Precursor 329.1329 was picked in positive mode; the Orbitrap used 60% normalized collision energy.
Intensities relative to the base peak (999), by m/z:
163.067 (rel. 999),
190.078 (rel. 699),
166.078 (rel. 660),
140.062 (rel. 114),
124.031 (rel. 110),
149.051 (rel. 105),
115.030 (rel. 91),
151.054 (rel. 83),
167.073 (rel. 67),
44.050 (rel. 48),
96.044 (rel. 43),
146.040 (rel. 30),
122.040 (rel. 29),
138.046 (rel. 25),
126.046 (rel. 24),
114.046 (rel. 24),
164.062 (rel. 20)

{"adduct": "[M+H]+", "neutral_mass": "328.1248", "precursor_ion": "C16H15F2N6+", "fragments": "190.078 C10H9FN3+; 167.073 C7H8FN4+; 166.078 C8H9FN3+; 149.051 C8H6FN2+; 140.062 C6H7FN3+; 124.031 C5H3FN3+; 44.050 C2H6N+", "formula": "C16H14F2N6", "rdbe": "12", "groups": "aniline nitrogen, benzene ring, piperazine, pyrimidine, aryl fluoride", "smiles": "Fc1cnc(N2CCN(c3ncnc4ccc(F)cc34)CC2)nc1", "name": "6-fluoro-4-[4-(5-fluoropyrimidin-2-yl)piperazin-1-yl]quinazoline"}
